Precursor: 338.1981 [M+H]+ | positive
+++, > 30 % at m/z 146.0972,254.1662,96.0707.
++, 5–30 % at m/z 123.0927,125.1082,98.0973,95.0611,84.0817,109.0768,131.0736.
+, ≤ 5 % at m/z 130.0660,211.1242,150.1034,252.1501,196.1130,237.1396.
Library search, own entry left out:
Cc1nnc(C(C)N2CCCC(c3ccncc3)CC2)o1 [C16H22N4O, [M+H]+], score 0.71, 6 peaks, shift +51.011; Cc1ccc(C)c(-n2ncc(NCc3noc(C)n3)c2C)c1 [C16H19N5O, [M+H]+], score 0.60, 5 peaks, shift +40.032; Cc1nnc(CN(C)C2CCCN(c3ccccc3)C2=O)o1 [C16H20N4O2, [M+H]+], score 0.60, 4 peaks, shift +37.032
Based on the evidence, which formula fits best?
C19H23N5O
Annotate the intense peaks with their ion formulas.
254.1662 C16H20N3+, 146.0972 C10H12N+, 125.1082 C7H13N2+, 123.0927 C7H11N2+, 96.0707 C5H8N2+
What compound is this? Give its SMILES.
Cc1nnc(C2Cc3ccccc3CN2CCCc2cncn2C)o1
What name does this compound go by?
3-(5-methyl-1,3,4-oxadiazol-2-yl)-2-[3-(1-methyl-1H-imidazol-5-yl)propyl]-1,2,3,4-tetrahydroisoquinoline
MS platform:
Bruker timsTOF Pro 2
CE:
40 eV
CCS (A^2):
177.9
